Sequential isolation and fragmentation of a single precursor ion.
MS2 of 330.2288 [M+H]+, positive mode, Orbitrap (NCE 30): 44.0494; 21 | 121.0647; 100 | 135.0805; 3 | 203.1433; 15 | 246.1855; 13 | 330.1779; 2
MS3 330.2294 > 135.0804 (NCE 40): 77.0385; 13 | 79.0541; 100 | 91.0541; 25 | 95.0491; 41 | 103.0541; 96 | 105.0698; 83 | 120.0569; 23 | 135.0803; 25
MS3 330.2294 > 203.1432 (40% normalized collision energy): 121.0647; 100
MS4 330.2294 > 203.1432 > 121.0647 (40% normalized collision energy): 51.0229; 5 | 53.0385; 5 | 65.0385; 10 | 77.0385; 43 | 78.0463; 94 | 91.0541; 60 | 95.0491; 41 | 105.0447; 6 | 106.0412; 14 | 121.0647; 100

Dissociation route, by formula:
C18H28N5O+ -(C9H17N5)-> C9H11O+
C18H28N5O+ -(C4H9N5)-> C14H19O+ -(C6H10)-> C8H9O+
1. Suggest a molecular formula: C18H27N5O
2. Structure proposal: COc1ccc(C2(CNC(C)c3nnnn3C)CCCCC2)cc1
